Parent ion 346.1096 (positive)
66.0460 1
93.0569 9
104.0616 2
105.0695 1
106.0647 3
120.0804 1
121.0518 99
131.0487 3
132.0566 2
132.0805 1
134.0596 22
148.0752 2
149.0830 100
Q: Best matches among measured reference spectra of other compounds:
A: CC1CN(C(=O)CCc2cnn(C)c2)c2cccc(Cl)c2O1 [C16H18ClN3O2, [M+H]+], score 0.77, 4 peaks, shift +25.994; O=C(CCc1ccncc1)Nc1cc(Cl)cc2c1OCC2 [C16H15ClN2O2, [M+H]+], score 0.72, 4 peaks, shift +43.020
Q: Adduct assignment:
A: [M+H]+
Q: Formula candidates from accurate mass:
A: C11H13F6N5O (-0.3 ppm), C13H26Cl2NO3P (-1.2 ppm), C13H17ClF5N3 (-2.3 ppm), C16H21F2NOS2 (-2.7 ppm), C18H19NO4S (-3.3 ppm); 38 CHNOPSFCl formulas within 5 ppm
Q: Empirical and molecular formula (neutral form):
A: C18H19NO4S
Q: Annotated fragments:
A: 149.0830 C9H11NO+; 134.0596 C8H8NO+; 121.0518 C7H7NO+; 93.0569 C6H7N+
Q: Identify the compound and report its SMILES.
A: O=S(=O)(Nc1cccc2c1OCCC2)c1ccc2c(c1)CCCO2
Q: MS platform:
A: Orbitrap ID-X
Q: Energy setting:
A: NCE 60
